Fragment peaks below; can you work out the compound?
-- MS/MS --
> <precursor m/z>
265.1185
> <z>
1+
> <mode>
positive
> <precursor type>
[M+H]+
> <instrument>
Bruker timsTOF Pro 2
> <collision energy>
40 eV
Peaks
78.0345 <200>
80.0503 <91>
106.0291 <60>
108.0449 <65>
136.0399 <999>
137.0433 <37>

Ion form [M+H]+; neutral M computed as 265.1185 - 1.0073 = 264.1112.
17 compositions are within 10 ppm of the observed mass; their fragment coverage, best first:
C13H16N2O4 +0.8 ppm, 97%
C11H13FN6O -8.6 ppm, 97%
C11H21FN2S2 -6.8 ppm, 75%
C14H12N6 -4.2 ppm, 29%
Equal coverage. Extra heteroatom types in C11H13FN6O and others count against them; C13H16N2O4 stands (+0.8 ppm, RDBE 7).
Interpretation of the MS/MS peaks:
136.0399 C7H6NO2+, loss of C6H11NO2
108.0449 C6H6NO+, loss of C7H11NO3
106.0291 C6H4NO+, loss of C7H13NO3
80.0503 C5H6N+, loss of C8H11NO4
78.0345 C5H4N+, loss of C8H13NO4
Bond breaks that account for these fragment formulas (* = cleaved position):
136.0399 *C(=O)c1cccnc1OC
108.0449 *c1cccnc1OC
106.0291 *c1cccnc1OC
78.0345 *c1cccnc1*
In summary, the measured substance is COc1ncccc1C(=O)NC1CCC(C(=O)O)C1, of composition C13H16N2O4.
